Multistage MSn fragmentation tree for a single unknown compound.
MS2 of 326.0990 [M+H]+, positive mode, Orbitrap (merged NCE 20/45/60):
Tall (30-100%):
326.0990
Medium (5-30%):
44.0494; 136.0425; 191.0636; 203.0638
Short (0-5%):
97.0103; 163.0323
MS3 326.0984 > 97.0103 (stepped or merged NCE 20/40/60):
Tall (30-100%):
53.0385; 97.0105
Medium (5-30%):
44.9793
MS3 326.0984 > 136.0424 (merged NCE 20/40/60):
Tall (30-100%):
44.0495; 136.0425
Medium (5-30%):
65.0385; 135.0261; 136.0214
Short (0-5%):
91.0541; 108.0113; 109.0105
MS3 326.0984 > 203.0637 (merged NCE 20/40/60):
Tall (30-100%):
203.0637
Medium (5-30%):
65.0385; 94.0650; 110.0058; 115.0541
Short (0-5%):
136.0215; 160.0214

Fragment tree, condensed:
C14H20N3O2S2+ -(C10H10N2S)-> C4H10NO2S+
C14H20N3O2S2+ -(C3H9NO2S)-> C11H11N2S+
{"formula": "C14H19N3O2S2", "smiles": "CCS(=O)(=O)NCCn1nc(-c2ccsc2)cc1C1CC1"}
